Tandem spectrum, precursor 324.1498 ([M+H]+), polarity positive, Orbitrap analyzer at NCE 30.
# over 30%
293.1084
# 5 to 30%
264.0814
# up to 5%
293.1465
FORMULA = C19H18FN3O
